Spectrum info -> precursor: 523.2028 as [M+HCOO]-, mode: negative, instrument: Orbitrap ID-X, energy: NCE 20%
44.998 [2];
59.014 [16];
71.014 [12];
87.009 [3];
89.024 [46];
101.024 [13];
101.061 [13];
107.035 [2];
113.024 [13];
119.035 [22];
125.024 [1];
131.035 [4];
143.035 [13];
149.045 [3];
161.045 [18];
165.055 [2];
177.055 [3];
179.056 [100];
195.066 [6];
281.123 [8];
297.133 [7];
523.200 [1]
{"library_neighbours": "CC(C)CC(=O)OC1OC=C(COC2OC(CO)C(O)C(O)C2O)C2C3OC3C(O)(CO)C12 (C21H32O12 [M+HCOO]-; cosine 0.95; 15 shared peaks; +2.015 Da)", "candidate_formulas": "C19H36ClN6O2PS (-0.1 ppm), C21H34O12 (-0.9 ppm), C16H31N8O7P (-1.5 ppm), C17H37Cl2FN6O2S (-2.9 ppm), C29H26F4N2 (+2.9 ppm); 125 CHNOPSFCl formulas within 5 ppm", "formula": "C21H34O12", "fragments": "179.056 C6H11O6-; 161.045 C6H9O5-; 143.035 C6H7O4-; 119.035 C4H7O4-; 113.024 C5H5O3-; 101.024 C4H5O3-; 89.024 C3H5O3-; 59.014 C2H3O2-", "diagnostic_ions": "113.024 = hexuronic-acid or hexose ring fragment; 59.014 = acetate or sugar cross-ring ion", "class": "Terpene glycosides", "np_class": "Terpenoids; Monoterpenoids; Iridoids monoterpenoids", "smiles": "CC(C)CC(=O)OC1OC=C(COC2OC(CO)C(O)C(O)C2O)C2CC(O)C(O)(CO)C12", "name": "Kanokoside B", "main_genus": "Viburnum"}
